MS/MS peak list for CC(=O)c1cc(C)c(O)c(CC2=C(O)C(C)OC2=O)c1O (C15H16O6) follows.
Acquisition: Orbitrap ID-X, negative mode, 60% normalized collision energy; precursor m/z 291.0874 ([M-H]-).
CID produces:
(79.0550,25) [C6H7-] / (105.0343,26) [C7H5O-] / (113.0242,78) [C5H5O3-] / (121.0657,12) [C8H9O-] / (123.0450,60) [C7H7O2-] / (149.0242,31) [C8H5O3-] / (165.0554,100) [C9H9O3-] / (177.0554,17) [C10H9O3-]
